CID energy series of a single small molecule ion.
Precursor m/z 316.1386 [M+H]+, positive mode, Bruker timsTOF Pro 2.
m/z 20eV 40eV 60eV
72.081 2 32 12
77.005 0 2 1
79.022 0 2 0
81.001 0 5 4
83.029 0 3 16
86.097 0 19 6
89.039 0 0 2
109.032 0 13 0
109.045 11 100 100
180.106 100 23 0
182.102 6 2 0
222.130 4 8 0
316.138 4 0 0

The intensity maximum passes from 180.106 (C7H18NO2S+) at low energy to 109.045 (C7H6F+) at high energy.
{"fragments": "180.106 C7H18NO2S+, 109.045 C7H6F+, 109.032 C3H9O2S+, 86.097 C5H12N+, 72.081 C4H10N+", "formula": "C15H22FNO3S", "smiles": "CCN(C(=O)Cc1cccc(F)c1)C(C)CS(=O)(=O)CC"}
